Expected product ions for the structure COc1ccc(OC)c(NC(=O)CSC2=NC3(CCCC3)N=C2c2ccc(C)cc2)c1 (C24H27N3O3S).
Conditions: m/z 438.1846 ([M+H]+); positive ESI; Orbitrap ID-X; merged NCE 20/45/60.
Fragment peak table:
438.1843[100] = C24H28N3O3S+ | 243.0952[75] = C14H15N2S+ | 244.1030[72] = C14H16N2S+ |
285.1058[59] = C16H17N2OS+ | 224.1310[33] | 203.0639[25] = C11H11N2S+ |
257.1108[16] = C15H17N2S+ | 216.0718[6] = C12H12N2S+ | 184.1121[6] = C13H14N+ |
215.0641[5] = C12H11N2S+ | 327.1160[5] | 211.1231[5] = C14H15N2+ |
118.0651[4] = C8H8N+ | 94.0649[4] = C6H8N+ | 258.1186[3] = C15H18N2S+ |
225.1386[3] | 154.0861[3] = C8H12NO2+ | 201.0482[3] = C11H9N2S+ |
408.1386[3] = C22H22N3O3S+ | 162.0373[2]
